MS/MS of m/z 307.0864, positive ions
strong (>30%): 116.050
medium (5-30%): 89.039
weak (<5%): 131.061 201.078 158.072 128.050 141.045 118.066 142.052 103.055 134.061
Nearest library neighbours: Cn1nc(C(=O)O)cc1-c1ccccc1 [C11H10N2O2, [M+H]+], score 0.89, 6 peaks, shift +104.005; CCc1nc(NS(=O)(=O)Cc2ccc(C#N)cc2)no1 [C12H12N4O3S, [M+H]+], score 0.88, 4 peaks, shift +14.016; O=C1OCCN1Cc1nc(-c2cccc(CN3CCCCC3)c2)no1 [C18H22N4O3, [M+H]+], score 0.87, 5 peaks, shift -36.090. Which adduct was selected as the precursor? [M+H]+. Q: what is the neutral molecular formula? C13H14N4O3S. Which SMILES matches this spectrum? CCCn1c(O)nnc1S(=O)(=O)Cc1ccccc1C#N. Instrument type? Bruker timsTOF Pro 2. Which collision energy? 40 eV. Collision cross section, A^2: 161.5.
